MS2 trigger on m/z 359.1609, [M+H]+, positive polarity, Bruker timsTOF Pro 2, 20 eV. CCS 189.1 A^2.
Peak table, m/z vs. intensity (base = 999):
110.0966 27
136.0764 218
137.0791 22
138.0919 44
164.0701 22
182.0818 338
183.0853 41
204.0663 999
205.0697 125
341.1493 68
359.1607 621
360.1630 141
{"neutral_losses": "H2O (water) to 341.1493", "formula": "C19H22N2O5", "smiles": "COc1cc2cc(C(=O)N3CCC4(C(=O)O)CCCC34)[nH]c2cc1OC"}
